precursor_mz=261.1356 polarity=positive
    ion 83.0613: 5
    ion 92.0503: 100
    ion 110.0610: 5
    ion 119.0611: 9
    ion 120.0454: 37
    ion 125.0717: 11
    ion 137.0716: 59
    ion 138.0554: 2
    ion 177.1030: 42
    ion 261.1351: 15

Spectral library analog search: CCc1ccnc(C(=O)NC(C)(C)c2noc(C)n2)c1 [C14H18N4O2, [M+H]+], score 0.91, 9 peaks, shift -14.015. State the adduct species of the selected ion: [M+H]+. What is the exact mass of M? 260.1273. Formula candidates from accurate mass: C12H21ClN2O2 (-3.2 ppm), C13H16N4O2 (+3.8 ppm), C13H24OS2 (+5.6 ppm); 12 CHNOPSFCl formulas within 10 ppm. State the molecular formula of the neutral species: C13H16N4O2. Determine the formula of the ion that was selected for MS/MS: C13H17N4O2+. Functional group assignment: amide; pyridine. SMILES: C(C)(C)(NC(=O)c1cccc(C)n1)c1noc(C)n1. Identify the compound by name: 6-methyl-N-[2-(5-methyl-1,2,4-oxadiazol-3-yl)propan-2-yl]pyridine-2-carboxamide. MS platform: Bruker timsTOF Pro 2. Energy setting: stepped 20/40/60 eV. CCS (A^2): 162.8.
